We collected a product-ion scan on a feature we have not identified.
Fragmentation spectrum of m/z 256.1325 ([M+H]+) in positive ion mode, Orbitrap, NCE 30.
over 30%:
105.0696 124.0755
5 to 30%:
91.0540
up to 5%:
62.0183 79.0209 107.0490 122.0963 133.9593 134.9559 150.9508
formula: C16H17NO2
smiles: Cc1ccc(O)c(NC(=O)CCc2ccccc2)c1
